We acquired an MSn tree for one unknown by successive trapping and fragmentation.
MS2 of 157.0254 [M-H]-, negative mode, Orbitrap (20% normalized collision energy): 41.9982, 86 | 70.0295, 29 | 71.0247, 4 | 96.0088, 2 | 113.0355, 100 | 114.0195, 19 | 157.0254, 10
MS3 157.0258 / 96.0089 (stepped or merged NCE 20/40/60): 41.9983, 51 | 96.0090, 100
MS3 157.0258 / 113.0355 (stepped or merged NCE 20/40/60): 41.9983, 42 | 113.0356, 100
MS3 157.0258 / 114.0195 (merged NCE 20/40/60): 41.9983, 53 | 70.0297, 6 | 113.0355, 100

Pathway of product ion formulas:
C5H5N2O4-, minus CH3NO2 gives C4H2NO2-
C5H5N2O4-, minus CO2 gives C4H5N2O2-
C5H5N2O4-, minus CHNO gives C4H4NO3-
FORMULA: C5H6N2O4
CLASS: Carboxylic acids and derivatives / Amino acids, peptides, and analogues
SMILES: O=C1CC(C(=O)O)NC(=O)N1
NAME: L-Dihydroorotic acid
